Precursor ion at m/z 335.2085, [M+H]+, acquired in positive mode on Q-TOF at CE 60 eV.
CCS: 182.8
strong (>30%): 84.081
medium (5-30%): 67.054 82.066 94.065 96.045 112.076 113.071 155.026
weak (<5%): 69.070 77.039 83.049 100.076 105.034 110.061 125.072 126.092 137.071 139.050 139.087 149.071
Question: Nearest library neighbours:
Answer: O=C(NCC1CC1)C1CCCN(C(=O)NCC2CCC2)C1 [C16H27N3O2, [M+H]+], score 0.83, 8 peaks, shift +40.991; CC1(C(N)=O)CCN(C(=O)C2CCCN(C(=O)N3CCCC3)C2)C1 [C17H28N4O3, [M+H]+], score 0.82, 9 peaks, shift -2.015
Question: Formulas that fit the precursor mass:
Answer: C14H27FN4O4 (-1.2 ppm), C17H26N4O3 (+2.2 ppm), C15H25F3N4O (+9.5 ppm); 20 CHNOPSFCl formulas within 10 ppm
Question: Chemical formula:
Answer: C17H26N4O3
Question: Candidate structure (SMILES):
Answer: Cc1cc(CNC(=O)C2CCCN(C(=O)NC3CCCC3)C2)no1
